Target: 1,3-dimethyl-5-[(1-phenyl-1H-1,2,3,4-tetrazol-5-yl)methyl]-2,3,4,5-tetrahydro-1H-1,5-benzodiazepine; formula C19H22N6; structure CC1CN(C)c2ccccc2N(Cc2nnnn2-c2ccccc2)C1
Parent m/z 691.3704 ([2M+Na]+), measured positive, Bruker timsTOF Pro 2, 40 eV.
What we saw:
106.0632 109 C5H9NNa+
145.0715 43
189.1397 128 C12H17N2+
190.1365 209
259.0827 59
355.1607 41
357.1804 999 C19H22N6Na+
CCS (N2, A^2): 258.1
